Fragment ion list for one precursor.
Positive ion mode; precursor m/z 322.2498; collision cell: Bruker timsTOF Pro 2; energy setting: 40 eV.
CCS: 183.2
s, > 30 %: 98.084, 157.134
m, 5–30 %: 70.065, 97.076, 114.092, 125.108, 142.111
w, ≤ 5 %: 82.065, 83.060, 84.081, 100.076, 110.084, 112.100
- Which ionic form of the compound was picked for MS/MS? [M+H]+
- Mass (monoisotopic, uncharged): 321.2416
- Interpret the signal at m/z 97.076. C5H9N2+
- Elemental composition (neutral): C18H31N3O2
- Functional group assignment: amide, methoxy, tertiary amine, piperazine
- Annotation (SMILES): COCCN1CCN(CC(=O)N(C2=CCCCC2)C2CC2)CC1
